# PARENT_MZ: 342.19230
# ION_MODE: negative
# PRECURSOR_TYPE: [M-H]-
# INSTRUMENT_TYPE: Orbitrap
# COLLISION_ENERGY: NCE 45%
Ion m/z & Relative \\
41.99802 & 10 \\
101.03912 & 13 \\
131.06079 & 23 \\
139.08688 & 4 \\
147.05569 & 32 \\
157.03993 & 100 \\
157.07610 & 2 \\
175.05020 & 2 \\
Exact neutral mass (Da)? 343.2008
Formulas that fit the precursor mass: C15H31F2NO3S (+0.9 ppm), C10H29N7O4S (-1.7 ppm), C16H24F3N5 (+3.5 ppm), C18H25N5O2 (-3.6 ppm), C9H27FN9O2P (-4.0 ppm); 17 CHNOPSFCl formulas within 5 ppm
So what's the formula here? C18H25N5O2
What's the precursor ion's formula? C18H24N5O2-
Main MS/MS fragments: 157.03993 C9H5N2O-; 147.05569 C8H7N2O-; 131.06079 C8H7N2-
Which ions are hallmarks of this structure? 41.99802 = cyanate
Compound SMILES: CN(C)C(=O)N1CCN(C(=O)Cc2[nH]nc3ccccc23)C(C)(C)C1
